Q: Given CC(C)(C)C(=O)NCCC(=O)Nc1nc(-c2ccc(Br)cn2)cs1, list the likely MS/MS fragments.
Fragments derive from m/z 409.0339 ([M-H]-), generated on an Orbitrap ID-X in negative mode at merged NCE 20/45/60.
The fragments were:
strong (>30%): 253.939 409.034
medium (5-30%): 57.975 71.991
weak (<5%): 78.918 100.076 307.950
